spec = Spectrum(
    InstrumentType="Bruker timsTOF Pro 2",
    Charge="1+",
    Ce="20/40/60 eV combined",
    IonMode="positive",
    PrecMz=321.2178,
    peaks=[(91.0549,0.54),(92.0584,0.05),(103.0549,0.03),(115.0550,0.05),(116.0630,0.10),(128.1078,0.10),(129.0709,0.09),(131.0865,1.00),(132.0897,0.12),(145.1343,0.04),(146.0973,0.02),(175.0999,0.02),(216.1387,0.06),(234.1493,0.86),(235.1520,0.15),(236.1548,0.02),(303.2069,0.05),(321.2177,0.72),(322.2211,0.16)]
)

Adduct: [M+H]+
Formula: C18H28N2O3
Name: 5-hydroxy-N-[2-(morpholin-4-yl)propyl]-2-phenylpentanamide
Smiles: CC(CNC(=O)C(CCCO)c1ccccc1)N1CCOCC1
